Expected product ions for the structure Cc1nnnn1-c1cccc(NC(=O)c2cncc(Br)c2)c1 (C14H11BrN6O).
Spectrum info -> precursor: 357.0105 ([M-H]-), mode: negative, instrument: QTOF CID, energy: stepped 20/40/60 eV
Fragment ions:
tall, 30-100% | 78.9196 [Br-], 172.0525, 329.0054, 357.0107 [C14H10BrN6O-]
medium, 5-30% | 104.0382 [C6H4N2-], 145.0637, 155.9453 [C5H3BrN-], 158.0361, 287.9768
short, 0-5% | 249.0786
